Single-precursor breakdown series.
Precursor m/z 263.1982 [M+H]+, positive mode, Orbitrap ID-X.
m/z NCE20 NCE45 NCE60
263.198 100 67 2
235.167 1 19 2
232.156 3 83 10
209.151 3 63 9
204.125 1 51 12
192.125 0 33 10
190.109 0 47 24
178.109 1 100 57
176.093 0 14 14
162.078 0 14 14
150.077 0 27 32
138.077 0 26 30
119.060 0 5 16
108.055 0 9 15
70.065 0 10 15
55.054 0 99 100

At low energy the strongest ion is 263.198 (C13H23N6+), but at high energy 55.054 (C4H7+) outgrows it.
- Give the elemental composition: C13H22N6
- Compound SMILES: CNC1CCN(c2cc(NCC3CC3)nc(N)n2)C1
- Identified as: Adriforant
